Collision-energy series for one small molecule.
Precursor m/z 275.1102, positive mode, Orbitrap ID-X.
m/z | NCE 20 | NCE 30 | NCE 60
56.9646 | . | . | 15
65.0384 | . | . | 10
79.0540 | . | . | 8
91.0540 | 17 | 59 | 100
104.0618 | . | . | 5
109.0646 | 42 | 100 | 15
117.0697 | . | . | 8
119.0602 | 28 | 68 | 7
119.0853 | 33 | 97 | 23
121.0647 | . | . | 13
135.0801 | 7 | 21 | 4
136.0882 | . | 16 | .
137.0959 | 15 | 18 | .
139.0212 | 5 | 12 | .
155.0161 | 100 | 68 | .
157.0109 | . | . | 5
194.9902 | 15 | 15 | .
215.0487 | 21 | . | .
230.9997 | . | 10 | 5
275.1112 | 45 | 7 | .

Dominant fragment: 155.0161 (C7H7O2S+) at low energy, 91.0540 (C7H7+) at high energy.
Precursor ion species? [M+H]+. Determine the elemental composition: C16H18O2S. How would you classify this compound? Benzene and substituted derivatives / Toluenes. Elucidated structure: S(=O)(=O)(c1ccc(C)cc1)c1c(C)cc(C)cc1C.
